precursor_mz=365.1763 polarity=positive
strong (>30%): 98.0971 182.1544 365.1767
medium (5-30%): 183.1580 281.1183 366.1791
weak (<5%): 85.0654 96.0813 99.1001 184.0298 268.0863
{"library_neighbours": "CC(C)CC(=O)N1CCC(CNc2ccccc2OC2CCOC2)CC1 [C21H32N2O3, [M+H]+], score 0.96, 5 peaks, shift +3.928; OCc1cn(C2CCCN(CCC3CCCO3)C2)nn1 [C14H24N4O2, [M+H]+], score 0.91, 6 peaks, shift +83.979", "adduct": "[M+H]+", "formula": "C16H24N6O2S", "smiles": "Cc1nn2c(SCC3CCN(C(=O)C(C)(C)C)CC3)nnc2nc1O", "instrument": "Bruker timsTOF Pro 2", "collision_energy": "20/40/60 eV combined", "ccs": "184.5"}
